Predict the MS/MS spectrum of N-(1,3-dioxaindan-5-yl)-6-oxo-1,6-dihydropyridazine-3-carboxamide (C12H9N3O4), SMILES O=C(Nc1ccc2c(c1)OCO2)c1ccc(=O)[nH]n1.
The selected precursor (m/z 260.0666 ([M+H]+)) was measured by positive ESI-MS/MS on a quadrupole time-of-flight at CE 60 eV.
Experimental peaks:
(65.038 57) <C5H5+>
(66.009 18)
(67.029 21) <C3H3N2+>
(68.013 19)
(79.041 59)
(80.049 63) <C5H6N+>
(89.039 30) <C7H5+>
(95.024 64) <C4H3N2O+>
(108.041 18)
(108.044 45) <C6H6NO+>
(136.039 52) <C7H6NO2+>
(137.048 100) <C7H7NO2+>
